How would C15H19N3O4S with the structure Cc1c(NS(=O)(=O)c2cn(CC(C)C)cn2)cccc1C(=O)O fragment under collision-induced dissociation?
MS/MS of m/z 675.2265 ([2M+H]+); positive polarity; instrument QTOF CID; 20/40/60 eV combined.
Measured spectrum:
338.1172 | 100; 187.0545 | 6; 134.0607 | 18; 125.1080 | 2
Collision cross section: 244.3
